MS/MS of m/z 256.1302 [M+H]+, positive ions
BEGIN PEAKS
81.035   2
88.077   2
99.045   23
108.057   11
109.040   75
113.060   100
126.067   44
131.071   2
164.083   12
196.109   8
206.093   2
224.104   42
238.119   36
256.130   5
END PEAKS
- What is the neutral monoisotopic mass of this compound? 255.1219
- Formula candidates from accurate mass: C12H13N7 (-1.3 ppm), C11H17N3O4 (+4.0 ppm), C9H19F2N3OS (+4.8 ppm), C11H17F4NO (-6.7 ppm), C8H21N3O4S (-9.2 ppm); 15 CHNOPSFCl formulas within 10 ppm
- Suggest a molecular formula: C11H17N3O4
- Precursor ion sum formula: C11H18N3O4+
- Name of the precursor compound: 4-methoxy-3-methyl-3-[(5-methyl-1H-pyrazol-3-yl)formamido]butanoic acid
- Give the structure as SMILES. Cc1cc(C(=O)NC(C)(COC)CC(=O)O)n[nH]1
- Which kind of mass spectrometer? Bruker timsTOF Pro 2
- CE: 20 eV
